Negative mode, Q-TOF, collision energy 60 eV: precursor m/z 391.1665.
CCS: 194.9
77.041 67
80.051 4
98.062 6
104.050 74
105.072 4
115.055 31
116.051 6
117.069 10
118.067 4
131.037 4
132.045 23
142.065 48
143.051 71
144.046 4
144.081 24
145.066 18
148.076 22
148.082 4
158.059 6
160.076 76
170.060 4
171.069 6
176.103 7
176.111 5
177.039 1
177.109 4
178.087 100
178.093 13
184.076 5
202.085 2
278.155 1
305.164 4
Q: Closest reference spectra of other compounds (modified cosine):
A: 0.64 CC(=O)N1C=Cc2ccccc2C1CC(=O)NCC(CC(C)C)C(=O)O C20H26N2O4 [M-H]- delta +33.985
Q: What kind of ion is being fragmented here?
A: [M-H]-
Q: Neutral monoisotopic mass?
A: 392.1736
Q: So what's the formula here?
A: C23H24N2O4
Q: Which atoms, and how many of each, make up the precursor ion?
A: C23H23N2O4-
Q: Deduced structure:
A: CC(=O)N1C=Cc2ccccc2C1CC(=O)NC(CCC(=O)O)c1ccccc1
Q: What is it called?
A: 4-[2-(2-acetyl-1,2-dihydroisoquinolin-1-yl)acetamido]-4-phenylbutanoic acid
